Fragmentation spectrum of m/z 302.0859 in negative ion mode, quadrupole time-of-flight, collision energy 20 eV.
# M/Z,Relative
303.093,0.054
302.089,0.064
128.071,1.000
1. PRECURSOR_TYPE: [M-H]-
2. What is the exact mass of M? 303.0929
3. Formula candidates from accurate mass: C16H17NO3S (+0.9 ppm), C9H17N7OS2 (-1.4 ppm), C8H21N3O5S2 (+3.0 ppm), C9H22NO6PS (+8.7 ppm); 46 CHNOPSFCl formulas within 10 ppm
4. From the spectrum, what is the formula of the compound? C16H17NO3S
5. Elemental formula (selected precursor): C16H16NO3S-
6. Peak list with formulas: 128.071 C6H10NO2-
7. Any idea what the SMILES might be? O=C(O)C1CCN(C(=O)Cc2csc3ccccc23)CC1
